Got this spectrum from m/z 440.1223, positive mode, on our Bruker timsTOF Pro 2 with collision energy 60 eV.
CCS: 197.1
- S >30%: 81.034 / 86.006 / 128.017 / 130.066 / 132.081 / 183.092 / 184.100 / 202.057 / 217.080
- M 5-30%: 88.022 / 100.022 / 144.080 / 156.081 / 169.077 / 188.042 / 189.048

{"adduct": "[M+H]+", "neutral_mass": "439.1137", "precursor_ion": "C21H22N5O2S2+", "fragments": "217.080 C12H13N2S+, 202.057 C11H10N2S+, 132.081 C9H10N+, 130.066 C9H8N+, 81.034 C5H5O+", "formula": "C21H21N5O2S2", "rdbe": "14", "smiles": "CCc1ccccc1N(C(C)=O)c1nc(CSc2nncn2Cc2ccco2)cs1"}
